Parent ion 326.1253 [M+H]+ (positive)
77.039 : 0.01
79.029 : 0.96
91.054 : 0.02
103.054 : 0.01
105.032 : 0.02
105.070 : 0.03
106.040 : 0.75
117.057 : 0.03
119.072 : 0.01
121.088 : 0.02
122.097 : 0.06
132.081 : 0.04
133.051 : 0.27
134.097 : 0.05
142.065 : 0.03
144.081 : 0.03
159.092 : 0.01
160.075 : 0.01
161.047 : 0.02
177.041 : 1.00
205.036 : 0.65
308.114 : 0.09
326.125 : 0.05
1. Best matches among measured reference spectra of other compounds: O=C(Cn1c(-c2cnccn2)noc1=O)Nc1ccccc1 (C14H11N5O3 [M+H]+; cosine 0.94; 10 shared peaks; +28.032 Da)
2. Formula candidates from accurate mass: C16H15N5O3 (+1.6 ppm), C14H20N3O4P (-3.4 ppm), C12H21ClFN3O4 (-7.5 ppm), C14H25Cl2NO3 (-9.6 ppm); 45 CHNOPSFCl formulas within 10 ppm
3. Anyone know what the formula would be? C16H15N5O3
4. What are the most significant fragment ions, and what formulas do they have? 205.036 C8H5N4O3+; 177.041 C7H5N4O2+; 79.029 C4H3N2+
5. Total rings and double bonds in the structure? 12
6. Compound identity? N-(2,3-dimethylphenyl)-2-[5-oxo-3-(pyrimidin-2-yl)-4,5-dihydro-1,2,4-oxadiazol-4-yl]acetamide
7. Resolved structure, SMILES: Cc1cccc(NC(=O)Cn2c(-c3ncccn3)noc2=O)c1C
8. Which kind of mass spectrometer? Bruker timsTOF Pro 2
9. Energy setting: stepped 20/40/60 eV
10. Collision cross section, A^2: 174.5
